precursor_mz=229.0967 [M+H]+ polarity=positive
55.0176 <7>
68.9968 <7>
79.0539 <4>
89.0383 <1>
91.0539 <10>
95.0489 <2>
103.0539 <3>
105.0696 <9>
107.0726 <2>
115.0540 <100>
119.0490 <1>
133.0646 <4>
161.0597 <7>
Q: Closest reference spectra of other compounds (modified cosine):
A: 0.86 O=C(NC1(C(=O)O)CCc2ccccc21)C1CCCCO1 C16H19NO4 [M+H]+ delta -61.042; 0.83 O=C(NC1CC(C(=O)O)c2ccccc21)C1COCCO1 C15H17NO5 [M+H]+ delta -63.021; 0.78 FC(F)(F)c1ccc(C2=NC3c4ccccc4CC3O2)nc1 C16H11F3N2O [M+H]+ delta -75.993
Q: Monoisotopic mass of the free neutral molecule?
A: 228.0899
Q: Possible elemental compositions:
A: C10H16ClF3 (+0.7 ppm), C13H12N2O2 (-2.0 ppm), C6H12N8S (-5.0 ppm); 7 CHNOPSFCl formulas within 5 ppm
Q: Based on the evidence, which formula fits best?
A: C13H12N2O2
Q: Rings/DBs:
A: 9
Q: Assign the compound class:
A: Cinnamic acids
Q: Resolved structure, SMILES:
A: c1nccn1Cc1ccc(C=CC(=O)O)cc1
Q: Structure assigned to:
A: ozagrel
Q: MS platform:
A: Orbitrap ID-X
Q: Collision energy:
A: NCE 60%
